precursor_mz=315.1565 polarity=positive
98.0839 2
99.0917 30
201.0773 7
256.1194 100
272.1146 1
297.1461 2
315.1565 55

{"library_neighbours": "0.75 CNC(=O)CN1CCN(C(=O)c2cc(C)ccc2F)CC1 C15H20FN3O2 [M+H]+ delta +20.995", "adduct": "[M+H]+", "formula": "C15H18N6O2", "fragments": "256.1194 C13H14N5O+, 201.0773 C10H9N4O+, 99.0917 C5H11N2+", "rdbe": "10", "smiles": "CNC(=O)CN1CCN(C(=O)c2nnc3ccccc3n2)CC1", "instrument": "Orbitrap ID-X", "collision_energy": "NCE 20"}
